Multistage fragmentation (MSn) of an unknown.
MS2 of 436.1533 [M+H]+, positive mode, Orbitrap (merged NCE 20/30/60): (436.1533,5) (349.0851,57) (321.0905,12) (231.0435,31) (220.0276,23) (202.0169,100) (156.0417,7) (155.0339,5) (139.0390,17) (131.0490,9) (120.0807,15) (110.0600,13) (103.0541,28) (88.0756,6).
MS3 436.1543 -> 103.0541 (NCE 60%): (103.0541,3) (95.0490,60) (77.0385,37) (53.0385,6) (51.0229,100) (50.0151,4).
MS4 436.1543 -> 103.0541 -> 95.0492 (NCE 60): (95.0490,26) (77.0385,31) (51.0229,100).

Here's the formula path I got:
C20H26N3O6S+ -(C12H19N3O6S)-> C8H7+
Question: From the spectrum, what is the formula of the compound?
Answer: C20H25N3O6S
Question: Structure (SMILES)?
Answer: Cc1oc(C)c(S(N)(=O)=O)c1C(=O)NCC(C(=O)N1CCOCC1)c1ccccc1
